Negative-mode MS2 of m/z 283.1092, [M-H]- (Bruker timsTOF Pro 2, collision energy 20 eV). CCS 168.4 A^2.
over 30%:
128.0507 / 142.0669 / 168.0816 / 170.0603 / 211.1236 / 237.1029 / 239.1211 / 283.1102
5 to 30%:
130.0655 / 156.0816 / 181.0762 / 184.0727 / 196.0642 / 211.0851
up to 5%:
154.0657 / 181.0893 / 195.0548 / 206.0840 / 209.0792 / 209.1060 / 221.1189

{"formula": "C16H16N2O3", "smiles": "CC(C(=O)O)N(C(=O)c1cccc2ccncc12)C1CC1"}
